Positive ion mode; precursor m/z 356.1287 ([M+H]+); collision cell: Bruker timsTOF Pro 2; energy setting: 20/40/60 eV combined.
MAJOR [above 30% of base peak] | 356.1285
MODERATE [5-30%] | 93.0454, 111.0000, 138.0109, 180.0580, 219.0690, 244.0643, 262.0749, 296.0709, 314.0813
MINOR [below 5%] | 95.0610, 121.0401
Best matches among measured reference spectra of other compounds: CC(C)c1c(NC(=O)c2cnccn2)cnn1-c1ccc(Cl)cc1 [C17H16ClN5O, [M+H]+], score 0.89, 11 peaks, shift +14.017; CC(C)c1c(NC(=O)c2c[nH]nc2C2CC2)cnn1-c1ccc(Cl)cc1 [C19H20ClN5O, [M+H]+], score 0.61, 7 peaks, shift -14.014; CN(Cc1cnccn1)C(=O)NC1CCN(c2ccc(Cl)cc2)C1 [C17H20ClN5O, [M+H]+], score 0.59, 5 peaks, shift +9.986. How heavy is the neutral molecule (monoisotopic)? 355.1200. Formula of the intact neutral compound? C18H18ClN5O. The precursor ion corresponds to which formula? C18H19ClN5O+. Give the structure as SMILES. c1cccc(Cl)c1-n1ncc(NC(=O)c2cnc(C)cn2)c1C(C)C.
